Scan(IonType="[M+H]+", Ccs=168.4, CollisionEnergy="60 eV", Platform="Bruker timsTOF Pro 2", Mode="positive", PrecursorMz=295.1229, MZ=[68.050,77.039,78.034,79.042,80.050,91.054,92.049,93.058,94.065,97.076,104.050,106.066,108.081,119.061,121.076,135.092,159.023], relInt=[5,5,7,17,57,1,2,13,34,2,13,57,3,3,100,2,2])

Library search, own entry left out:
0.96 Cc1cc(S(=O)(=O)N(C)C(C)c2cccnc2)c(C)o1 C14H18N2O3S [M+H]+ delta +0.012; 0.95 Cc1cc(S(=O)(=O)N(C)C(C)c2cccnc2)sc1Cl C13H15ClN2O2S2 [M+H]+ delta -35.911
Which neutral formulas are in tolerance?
C13H18N4O2S (+2.0 ppm), C10H17ClF2N6 (-5.1 ppm), C14H19N2O3P (+7.8 ppm), C6H18F3N6O2P (-8.4 ppm); 31 CHNOPSFCl formulas within 10 ppm
So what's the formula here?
C13H18N4O2S
Best-matching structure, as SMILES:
Cc1c(S(=O)(=O)N(C)C(C)c2cccnc2)cnn1C
